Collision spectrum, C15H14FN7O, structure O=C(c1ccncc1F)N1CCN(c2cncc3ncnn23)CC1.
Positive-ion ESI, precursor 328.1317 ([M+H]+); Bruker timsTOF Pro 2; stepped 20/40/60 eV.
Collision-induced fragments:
strong (>30%): 328.133 [C15H15FN7O+] 124.020 [C6H3FNO+]
medium (5-30%): 193.078 [C10H10FN2O+] 96.025 [C5H3FN+]
weak (<5%): 162.078 109.052 76.018 [C5H2N+]
